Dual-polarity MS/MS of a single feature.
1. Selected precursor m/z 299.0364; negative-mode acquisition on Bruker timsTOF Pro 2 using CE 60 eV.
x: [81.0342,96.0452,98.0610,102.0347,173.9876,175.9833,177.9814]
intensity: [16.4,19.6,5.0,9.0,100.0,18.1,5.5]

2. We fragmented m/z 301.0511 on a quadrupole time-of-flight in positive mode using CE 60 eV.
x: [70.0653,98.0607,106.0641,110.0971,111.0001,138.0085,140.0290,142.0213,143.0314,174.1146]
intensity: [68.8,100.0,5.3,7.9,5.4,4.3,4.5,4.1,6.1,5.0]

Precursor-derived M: 300.0437 from 299.0364 as [M-H]-, 300.0438 from 301.0511 as [M+H]+.
{"formula": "C13H14Cl2N2O2", "fragments": "from the [M-H]- precursor, 173.9876 C7H6Cl2N-, 102.0347 C7H4N-, 98.0610 C5H8NO-, 96.0452 C5H6NO-, 81.0342 C5H5O-", "smiles": "Cc1c(Cl)cc(NC(=O)C2CCCC(=O)N2)cc1Cl"}
